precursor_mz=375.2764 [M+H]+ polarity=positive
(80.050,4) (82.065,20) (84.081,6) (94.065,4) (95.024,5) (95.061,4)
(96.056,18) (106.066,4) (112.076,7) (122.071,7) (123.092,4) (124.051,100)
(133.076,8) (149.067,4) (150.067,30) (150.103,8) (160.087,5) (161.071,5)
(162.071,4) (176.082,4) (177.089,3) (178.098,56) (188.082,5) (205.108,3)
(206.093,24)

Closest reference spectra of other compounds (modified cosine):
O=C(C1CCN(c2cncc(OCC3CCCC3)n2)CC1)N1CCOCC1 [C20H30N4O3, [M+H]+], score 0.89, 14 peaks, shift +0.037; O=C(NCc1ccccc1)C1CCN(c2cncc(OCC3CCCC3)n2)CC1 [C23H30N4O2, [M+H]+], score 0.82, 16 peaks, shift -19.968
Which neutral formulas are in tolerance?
C18H35FN4O3 (-0.5 ppm), C21H34N4O2 (+2.5 ppm), C18H38N4O2S (-6.5 ppm); 18 CHNOPSFCl formulas within 10 ppm
Determine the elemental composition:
C21H34N4O2
functional_groups:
amide; piperidine
Candidate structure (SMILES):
CC(C)C(C)NC(=O)C1CCN(c2cncc(OCC3CCCC3)n2)CC1
Exam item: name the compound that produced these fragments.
1-[6-(cyclopentylmethoxy)pyrazin-2-yl]-N-(3-methylbutan-2-yl)piperidine-4-carboxamide
MS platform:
Bruker timsTOF Pro 2
Energy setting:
60 eV
Collision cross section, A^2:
204.1
